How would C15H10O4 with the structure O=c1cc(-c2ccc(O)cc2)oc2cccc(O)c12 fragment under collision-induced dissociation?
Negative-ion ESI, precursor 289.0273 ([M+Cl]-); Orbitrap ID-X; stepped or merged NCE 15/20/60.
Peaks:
         MZ  norm. int.         ion
===================================
    91.0185           8      C6H3O-
   117.0342          39      C8H5O-
   133.0291           8     C8H5O2-
   135.0085          11
   253.0497         100    C15H9O4-
